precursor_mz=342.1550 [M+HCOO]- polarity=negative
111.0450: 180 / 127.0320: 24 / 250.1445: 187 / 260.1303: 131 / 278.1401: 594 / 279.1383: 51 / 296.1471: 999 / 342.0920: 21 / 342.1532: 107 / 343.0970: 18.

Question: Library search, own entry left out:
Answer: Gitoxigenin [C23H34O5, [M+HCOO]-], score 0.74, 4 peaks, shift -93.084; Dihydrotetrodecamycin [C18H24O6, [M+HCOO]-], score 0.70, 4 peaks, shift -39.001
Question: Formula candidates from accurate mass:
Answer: C13H25F2NO2S (-2.1 ppm), C15H23NO5 (-2.8 ppm), C13H22F3NO3 (+5.4 ppm), C16H21F2NO2 (+9.3 ppm), C13H28FNOS2 (-9.5 ppm); 19 CHNOPSFCl formulas within 10 ppm
Question: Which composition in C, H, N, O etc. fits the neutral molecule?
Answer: C15H23NO5
Question: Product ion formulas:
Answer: 296.1471 C15H22NO5-; 278.1401 C15H20NO4-; 250.1445 C14H20NO3-; 111.0450 C6H7O2-
Question: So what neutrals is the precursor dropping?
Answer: CH2O2 (formic acid from the adduct) to 296.1471
Question: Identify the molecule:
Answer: (3R,4S,5R)-N-(2-cyclopropyloxan-4-yl)-3,4,5-trihydroxycyclohex-1-ene-1-carboxamide
Question: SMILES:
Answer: O=C(NC1CCOC(C2CC2)C1)C1=CC(O)C(O)C(O)C1
Question: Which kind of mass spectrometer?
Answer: Bruker timsTOF Pro 2
Question: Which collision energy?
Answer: 20 eV
Question: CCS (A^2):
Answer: 182.1
